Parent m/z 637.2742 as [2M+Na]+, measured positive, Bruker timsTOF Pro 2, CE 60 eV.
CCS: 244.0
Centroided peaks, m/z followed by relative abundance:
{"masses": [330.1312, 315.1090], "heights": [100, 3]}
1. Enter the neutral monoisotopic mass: 307.1420
2. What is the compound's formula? C16H21NO5
3. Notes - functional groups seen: ester, amide, methoxy, benzene ring, piperidine
4. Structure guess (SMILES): COc1ccc(C(=O)OCC(=O)N2CCCCC2)c(OC)c1
